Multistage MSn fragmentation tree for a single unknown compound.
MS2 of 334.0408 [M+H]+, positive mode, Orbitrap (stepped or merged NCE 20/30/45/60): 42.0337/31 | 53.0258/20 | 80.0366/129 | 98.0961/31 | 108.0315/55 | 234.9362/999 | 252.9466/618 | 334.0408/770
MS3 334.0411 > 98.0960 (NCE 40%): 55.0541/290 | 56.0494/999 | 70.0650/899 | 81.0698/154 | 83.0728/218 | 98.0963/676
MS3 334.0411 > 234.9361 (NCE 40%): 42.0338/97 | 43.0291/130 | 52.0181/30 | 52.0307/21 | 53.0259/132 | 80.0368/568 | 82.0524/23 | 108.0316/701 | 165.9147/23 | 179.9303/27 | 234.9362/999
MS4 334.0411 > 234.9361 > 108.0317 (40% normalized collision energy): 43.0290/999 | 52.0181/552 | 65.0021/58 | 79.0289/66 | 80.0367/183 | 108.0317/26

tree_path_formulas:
C11H17IN3O+ -(C5H5IN2O)-> C6H12N+
C11H17IN3O+ -(C6H13N)-> C5H4IN2O+ -(I)-> C5H4N2O+
Which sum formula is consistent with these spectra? C11H16IN3O. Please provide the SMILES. CC1CCCN(C(=O)c2nn(C)cc2I)C1.
